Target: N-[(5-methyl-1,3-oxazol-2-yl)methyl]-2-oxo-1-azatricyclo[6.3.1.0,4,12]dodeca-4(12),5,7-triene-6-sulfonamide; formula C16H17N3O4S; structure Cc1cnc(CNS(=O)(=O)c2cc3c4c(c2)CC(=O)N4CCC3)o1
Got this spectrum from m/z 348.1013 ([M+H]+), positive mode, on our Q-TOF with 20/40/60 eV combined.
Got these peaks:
Strong (30-100%) | 172.077 [C11H10NO+] 188.071 236.038 [C11H10NO3S+]
Medium (5-30%) | 96.045 [C5H6NO+] 132.082 [C9H10N+] 143.073 [C10H9N+] 144.082 [C10H10N+] 348.101 [C16H18N3O4S+]
Weak (0-5%) | 105.071 115.055 [C9H7+] 117.058 [C8H7N+] 117.070
